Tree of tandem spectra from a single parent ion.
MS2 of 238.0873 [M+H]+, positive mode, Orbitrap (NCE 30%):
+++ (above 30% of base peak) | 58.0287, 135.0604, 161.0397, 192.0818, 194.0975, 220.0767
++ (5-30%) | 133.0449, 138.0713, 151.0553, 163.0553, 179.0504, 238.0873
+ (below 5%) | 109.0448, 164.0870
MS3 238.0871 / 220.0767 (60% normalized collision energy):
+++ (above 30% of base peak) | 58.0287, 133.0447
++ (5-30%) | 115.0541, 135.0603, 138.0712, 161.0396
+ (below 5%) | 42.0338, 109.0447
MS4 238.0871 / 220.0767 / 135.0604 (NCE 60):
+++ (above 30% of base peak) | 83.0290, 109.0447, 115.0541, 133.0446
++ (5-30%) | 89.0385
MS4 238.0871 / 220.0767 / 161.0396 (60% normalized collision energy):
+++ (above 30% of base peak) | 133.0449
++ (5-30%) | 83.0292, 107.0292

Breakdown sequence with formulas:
C12H13FNO3+, minus H2O gives C12H11FNO2+, minus C3H3NO2 gives C9H8F+
C12H13FNO3+, minus H2O gives C12H11FNO2+, minus C2H5NO gives C10H6FO+
Question: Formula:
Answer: C12H12FNO3
Question: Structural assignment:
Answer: C(=O)(O)C1CC(=O)N(C)C1c1ccc(F)cc1
